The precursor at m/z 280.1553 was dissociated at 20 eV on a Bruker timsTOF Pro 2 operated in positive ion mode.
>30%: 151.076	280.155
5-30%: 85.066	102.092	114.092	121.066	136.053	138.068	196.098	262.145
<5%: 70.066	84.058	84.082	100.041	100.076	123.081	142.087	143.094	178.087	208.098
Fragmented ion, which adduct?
[M+H]+
Neutral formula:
C15H21NO4
Unsaturation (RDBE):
6
Moieties:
amide; methoxy; benzene ring
Suggested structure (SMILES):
COc1cc(C)ccc1OCC(=O)NCC1CCCO1
